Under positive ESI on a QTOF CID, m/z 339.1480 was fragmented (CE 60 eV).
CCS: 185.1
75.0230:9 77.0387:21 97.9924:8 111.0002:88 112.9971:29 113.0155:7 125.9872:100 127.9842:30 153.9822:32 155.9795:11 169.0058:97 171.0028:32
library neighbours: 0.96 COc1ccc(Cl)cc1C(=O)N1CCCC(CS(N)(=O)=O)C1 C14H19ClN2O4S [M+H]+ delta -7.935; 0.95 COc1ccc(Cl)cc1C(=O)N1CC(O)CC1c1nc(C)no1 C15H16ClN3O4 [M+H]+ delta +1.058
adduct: [M+H]+
formula: C17H23ClN2O3
precursor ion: C17H24ClN2O3+
fragments: 169.0058 C8H6ClO2+; 153.9822 C7H3ClO2+; 125.9872 C6H3ClO+; 111.0002 C6H4Cl+; 77.0387 C6H5+
diagnostic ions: 77.0387 = phenyl
rdbe: 7
smiles: C1CN(CC2CCCO2)CCN1C(=O)c1cc(Cl)ccc1OC
name: 1-(5-chloro-2-methoxybenzoyl)-4-[(oxolan-2-yl)methyl]piperazine
